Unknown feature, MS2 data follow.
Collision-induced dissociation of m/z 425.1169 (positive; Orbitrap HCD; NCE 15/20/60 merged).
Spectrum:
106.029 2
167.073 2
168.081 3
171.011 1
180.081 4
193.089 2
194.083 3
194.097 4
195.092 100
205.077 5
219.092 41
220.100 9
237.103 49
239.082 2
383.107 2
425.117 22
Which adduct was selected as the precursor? [M+H]+. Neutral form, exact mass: 424.1093. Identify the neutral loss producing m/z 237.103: C7H8O4S. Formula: C22H20N2O5S. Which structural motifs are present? amide, methoxy, sulfonamide, benzene ring, pyridine. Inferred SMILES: COc1ccc(S(=O)(=O)N(C(C)=O)c2ccccc2C=Cc2cc[n+]([O-])cc2)cc1.
